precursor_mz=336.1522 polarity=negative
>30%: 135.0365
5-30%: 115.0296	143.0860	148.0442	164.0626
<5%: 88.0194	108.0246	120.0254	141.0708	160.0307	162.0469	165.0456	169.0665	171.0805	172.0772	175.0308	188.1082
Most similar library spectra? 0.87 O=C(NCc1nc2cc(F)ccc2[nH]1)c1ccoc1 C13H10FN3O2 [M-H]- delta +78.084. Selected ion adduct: [M-H]-. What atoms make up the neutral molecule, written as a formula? C20H20FN3O. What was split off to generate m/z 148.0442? C12H14NO. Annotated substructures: amide; benzene ring; imidazole; aryl fluoride. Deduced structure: CC1(C(=O)NCc2nc3cc(F)ccc3[nH]2)CCc2ccccc2C1. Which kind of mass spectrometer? Bruker timsTOF Pro 2. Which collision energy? 60 eV. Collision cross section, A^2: 186.4.
